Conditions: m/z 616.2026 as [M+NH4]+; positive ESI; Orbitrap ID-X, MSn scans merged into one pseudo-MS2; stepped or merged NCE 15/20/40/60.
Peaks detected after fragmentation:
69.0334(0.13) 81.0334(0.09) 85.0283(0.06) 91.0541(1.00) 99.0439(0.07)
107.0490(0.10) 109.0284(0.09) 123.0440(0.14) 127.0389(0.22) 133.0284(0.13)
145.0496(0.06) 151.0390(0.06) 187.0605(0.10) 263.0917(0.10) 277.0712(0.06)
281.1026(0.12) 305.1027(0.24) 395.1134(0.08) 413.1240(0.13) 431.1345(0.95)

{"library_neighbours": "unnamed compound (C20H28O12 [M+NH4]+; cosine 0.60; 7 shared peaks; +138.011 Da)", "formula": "C30H30O13", "class": "Lipids and lipid-like molecules / Saccharolipids", "smiles": "O=C1C=CC(O)(CC(=O)OCC2OC(OC(=O)CC3(O)C=CC(=O)C=C3)C(OC(=O)Cc3ccccc3)C(O)C2O)C=C1", "name": "Jacaglabroside b", "reported_from": "Jacaranda glabra"}
